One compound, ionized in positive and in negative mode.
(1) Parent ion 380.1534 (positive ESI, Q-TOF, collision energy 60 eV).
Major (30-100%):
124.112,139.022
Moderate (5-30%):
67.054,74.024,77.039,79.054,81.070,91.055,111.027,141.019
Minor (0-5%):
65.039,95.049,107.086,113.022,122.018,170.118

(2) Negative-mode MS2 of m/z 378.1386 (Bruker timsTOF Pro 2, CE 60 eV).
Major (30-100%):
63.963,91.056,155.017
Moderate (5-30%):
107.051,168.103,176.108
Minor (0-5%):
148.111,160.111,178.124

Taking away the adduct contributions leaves 379.1461 from 380.1534 as [M+H]+, 379.1459 from 378.1386 as [M-H]-.
1. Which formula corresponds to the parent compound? C19H25NO5S
2. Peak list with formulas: from the [M+H]+ precursor, 139.022 C7H7OS+; 124.112 C8H14N+; 111.027 C6H7S+; 91.055 C7H7+; 77.039 C6H5+
3. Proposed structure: Cc1ccc(S(=O)(=O)CCC(=O)N2C(C(=O)O)CC3CCCCC32)cc1
